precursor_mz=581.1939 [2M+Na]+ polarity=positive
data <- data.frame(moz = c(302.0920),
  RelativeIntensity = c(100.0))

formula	C13H14FN3O3
instrument	Bruker timsTOF Pro 2
collision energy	stepped 20/40/60 eV
ccs	217.3
